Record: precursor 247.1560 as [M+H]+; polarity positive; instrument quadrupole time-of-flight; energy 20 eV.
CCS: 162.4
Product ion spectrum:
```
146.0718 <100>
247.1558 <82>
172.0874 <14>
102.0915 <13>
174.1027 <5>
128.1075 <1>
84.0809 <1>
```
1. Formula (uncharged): C13H18N4O
2. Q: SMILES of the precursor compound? N#Cc1ccnc(N2CCN(CCCO)CC2)c1
